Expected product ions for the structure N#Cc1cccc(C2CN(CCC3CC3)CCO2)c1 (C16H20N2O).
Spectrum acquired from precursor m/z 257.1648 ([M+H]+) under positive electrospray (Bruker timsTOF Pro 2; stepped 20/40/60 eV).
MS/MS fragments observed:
strong (>30%): 201.1027 257.1653
medium (5-30%): 116.0504 130.0658 171.0925 189.1030
CCS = 168.6
